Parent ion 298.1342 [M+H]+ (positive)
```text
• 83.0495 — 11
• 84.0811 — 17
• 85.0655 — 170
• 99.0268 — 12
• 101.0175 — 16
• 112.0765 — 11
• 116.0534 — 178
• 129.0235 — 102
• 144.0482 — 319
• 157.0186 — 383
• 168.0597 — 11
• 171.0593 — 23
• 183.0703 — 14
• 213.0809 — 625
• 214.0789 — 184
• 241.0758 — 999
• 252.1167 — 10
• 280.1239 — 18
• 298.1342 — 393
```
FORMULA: C12H19N5O2S
FRAGMENTS: 241.0758 C9H13N4O2S+; 213.0809 C8H13N4OS+; 157.0186 C4H5N4OS+
GROUPS: amide, thioether
NAME: N-cyclopropyl-2-{[1-(oxan-4-yl)-1H-1,2,3,4-tetrazol-5-yl]sulfanyl}propanamide
SMILES: CC(Sc1nnnn1C1CCOCC1)C(=O)NC1CC1
INSTRUMENT: Bruker timsTOF Pro 2
COLLISION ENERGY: 20 eV
